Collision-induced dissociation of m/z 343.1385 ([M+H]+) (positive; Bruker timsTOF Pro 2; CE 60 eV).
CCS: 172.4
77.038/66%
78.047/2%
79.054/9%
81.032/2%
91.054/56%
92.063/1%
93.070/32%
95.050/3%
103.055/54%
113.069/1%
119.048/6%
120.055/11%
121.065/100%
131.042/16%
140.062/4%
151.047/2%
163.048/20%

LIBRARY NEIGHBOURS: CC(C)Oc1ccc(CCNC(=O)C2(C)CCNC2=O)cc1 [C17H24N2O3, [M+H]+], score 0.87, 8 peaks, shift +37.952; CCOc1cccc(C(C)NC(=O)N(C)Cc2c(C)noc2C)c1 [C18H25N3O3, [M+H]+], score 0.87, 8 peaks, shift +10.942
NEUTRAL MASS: 342.1304
CANDIDATE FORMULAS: C10H23N4O7P (+2.3 ppm), C15H17F3N4O2 (+2.5 ppm), C14H22ClF3N2O2 (-2.8 ppm); 68 CHNOPSFCl formulas within 10 ppm
FORMULA: C15H17F3N4O2
FRAGMENTS: 163.048 C6H6F3N2+, 131.042 C5H5F2N2+, 121.065 C8H9O+, 120.055 C6H6N3+, 103.055 C8H7+, 93.070 C7H9+, 91.054 C7H7+, 77.038 C6H5+
SMILES: n1c(C(F)(F)F)c(CNC(=O)NC2CCCc3occc32)cn1C
